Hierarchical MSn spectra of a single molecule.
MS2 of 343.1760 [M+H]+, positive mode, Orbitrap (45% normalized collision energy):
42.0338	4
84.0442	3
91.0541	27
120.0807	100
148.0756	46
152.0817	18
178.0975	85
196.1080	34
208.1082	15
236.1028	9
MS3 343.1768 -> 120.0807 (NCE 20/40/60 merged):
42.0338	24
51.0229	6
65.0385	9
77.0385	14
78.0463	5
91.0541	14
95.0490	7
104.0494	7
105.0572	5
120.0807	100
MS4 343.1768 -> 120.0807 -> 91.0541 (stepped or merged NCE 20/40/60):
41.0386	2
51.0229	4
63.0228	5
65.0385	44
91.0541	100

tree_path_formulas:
C18H23N4O3+ -(C10H13N3O3)-> C8H10N+ -(CH3N)-> C7H7+
{"formula": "C18H22N4O3", "class": "Anilides", "smiles": "Cc1cc(=O)n(CC(=O)N(C)c2ccccc2)c(N2CCOCC2)n1", "name": "N-METHYL-2-[4-METHYL-2-(MORPHOLIN-4-YL)-6-OXO-1,6-DIHYDROPYRIMIDIN-1-YL]-N-PHENYLACETAMIDE"}
